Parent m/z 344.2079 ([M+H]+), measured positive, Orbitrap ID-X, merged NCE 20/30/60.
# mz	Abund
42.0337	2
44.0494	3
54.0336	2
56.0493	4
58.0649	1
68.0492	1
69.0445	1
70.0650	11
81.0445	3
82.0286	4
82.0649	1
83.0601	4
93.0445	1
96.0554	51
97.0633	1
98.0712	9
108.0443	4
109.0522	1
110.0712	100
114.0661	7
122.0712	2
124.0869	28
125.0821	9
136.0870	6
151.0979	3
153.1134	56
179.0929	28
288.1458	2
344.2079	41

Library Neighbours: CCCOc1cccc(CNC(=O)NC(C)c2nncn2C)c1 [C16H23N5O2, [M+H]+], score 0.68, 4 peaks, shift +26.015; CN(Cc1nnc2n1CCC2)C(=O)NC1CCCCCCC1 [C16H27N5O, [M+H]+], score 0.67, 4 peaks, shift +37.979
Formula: C18H25N5O2
Fragments: 153.1134 C7H13N4+, 110.0712 C5H8N3+, 96.0554 C4H6N3+
Smiles: c1(NC(=O)N2CCCn3nc(N)cc3C2)ccc(OC(C)CC)cc1
